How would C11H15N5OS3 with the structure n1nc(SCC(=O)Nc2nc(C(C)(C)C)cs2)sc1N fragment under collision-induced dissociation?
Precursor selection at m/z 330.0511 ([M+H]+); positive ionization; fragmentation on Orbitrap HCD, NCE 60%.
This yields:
43.0291 9
55.0291 24
70.0399 34
98.0348 98
142.0560 9
157.0794 100
173.9792 31
174.0408 15
